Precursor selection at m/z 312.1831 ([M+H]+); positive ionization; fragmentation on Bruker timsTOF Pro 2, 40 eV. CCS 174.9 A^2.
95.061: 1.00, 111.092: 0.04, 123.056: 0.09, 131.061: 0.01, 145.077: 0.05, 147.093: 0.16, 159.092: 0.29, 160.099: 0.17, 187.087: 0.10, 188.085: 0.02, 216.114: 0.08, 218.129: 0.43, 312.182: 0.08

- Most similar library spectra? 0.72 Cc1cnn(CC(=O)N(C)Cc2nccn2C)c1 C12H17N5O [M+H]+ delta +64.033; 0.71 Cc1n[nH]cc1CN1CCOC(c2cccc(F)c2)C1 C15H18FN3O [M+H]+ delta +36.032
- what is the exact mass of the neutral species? 311.1746
- Which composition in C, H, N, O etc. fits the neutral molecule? C17H21N5O
- Functional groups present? amide, benzene ring, imidazole, pyrazole
- Give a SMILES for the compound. CCc1nc2ccccc2n1CC(=O)N(C)Cc1cnn(C)c1
- What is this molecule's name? 2-(2-ethyl-1H-1,3-benzodiazol-1-yl)-N-methyl-N-[(1-methyl-1H-pyrazol-4-yl)methyl]acetamide
